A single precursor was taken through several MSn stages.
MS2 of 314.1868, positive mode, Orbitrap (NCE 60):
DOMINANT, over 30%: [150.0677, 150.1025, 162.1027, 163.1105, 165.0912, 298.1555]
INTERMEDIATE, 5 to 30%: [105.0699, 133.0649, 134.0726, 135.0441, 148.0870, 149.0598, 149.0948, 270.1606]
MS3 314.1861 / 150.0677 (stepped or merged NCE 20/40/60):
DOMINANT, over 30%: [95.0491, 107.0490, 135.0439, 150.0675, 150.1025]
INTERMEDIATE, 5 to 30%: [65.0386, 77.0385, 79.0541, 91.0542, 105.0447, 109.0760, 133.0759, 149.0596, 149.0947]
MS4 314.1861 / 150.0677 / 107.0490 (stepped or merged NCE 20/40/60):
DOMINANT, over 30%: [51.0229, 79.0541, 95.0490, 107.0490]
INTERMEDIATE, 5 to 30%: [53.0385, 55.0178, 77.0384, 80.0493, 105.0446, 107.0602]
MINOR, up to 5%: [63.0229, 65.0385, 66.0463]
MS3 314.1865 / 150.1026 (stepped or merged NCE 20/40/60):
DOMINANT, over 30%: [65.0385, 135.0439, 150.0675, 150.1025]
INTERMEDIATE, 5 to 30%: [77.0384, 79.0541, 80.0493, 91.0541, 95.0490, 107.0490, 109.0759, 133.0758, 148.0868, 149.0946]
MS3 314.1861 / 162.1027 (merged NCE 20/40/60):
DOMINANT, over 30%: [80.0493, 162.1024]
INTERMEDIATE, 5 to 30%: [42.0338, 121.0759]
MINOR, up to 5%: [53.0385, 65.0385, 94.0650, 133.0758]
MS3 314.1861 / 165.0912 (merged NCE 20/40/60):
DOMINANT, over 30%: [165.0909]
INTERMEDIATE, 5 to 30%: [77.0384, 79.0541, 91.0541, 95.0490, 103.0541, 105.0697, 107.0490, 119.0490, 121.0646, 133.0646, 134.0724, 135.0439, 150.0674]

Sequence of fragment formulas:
C18H24N3O2+, minus C9H14N3 gives C9H10O2+, minus C2H3O gives C7H7O+
C18H24N3O2+, minus C10H12O2 gives C8H12N3+
C18H24N3O2+, minus C9H12O2 gives C9H12N3+
C18H24N3O2+, minus C8H11N3 gives C10H13O2+
State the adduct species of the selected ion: [M+H]+
Which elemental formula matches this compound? C18H23N3O2
Tentative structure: c1cc(CCNc2nc(C)nc3c2CCC3)cc(OC)c1OC
